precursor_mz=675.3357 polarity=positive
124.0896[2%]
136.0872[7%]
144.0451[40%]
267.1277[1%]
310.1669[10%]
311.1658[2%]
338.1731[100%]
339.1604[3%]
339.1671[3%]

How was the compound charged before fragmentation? [2M+H]+. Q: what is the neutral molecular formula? C17H19N7O. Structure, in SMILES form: CN(Cc1nnc(C2CC2)n1C)C(=O)c1ccc(-n2ccnn2)cc1. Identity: N-[(5-cyclopropyl-4-methyl-4H-1,2,4-triazol-3-yl)methyl]-N-methyl-4-(1H-1,2,3-triazol-1-yl)benzamide. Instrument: Bruker timsTOF Pro 2. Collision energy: stepped 20/40/60 eV. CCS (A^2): 252.9.
